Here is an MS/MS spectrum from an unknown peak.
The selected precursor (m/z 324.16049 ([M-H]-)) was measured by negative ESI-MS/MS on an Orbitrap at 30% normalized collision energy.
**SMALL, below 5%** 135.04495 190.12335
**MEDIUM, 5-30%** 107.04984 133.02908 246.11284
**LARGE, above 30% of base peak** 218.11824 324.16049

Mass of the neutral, [M-H]- basis: 324.16049 + 1.0073 = 325.1678 Da
For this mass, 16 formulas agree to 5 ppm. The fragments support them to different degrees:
C20H23NO3 -0.1 ppm, 100%
C15H24ClN5O +2.5 ppm, 86%
C14H24N5O2P +3.1 ppm, 100%
C17H24FNO4 -3.6 ppm, 100%
C13H20FN7O2 +4.7 ppm, 97%
Parsimony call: C20H23NO3 (-0.1 ppm, RDBE 10) beats C14H24N5O2P, which covers the fragments equally but needs more heteroatom kinds.
With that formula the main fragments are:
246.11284 C14H16NO3-, loss of benzene (C6H6)
218.11824 C13H16NO2-, loss of C7H6O
190.12335 C12H16NO-, loss of C8H6O2
133.02908 C8H5O2-, loss of C12H17NO
107.04984 C7H7O-, loss of C13H15NO2
Final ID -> O=C(Cc1ccc(O)cc1)N1CCCC1CC(O)c1ccccc1 | C20H23NO3
